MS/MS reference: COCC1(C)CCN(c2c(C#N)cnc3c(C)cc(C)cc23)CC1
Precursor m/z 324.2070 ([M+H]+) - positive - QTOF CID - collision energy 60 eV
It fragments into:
224.118; 4,
210.103; 39,
209.098; 7,
208.088; 6,
198.104; 17,
197.100; 8,
196.100; 4,
195.080; 100,
194.072; 47,
182.081; 8,
180.056; 4,
168.069; 12,
67.054; 3
Ion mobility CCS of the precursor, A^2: 182.5
